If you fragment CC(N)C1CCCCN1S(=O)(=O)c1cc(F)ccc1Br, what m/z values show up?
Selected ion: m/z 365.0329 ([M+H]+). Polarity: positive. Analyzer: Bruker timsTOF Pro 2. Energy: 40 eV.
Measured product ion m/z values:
{"mz": [82.066, 84.082, 95.086, 96.082, 110.098, 111.105, 172.941, 200.947, 236.902, 265.928, 279.944, 305.959, 348.007],
 "intensity": [25, 8, 19, 36, 99, 58, 100, 62, 84, 13, 9, 10, 19],
 "label": ["C5H8N+", "C5H10N+", "C7H11+", "C6H10N+", "C7H12N+", "C7H13N+", "C6H3BrF+", "", "C6H3BrFO2S+", "C7H6BrFNO2S+", "C8H8BrFNO2S+", "C10H10BrFNO2S+", "C13H16BrFNO2S+"]}
CCS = 168.3
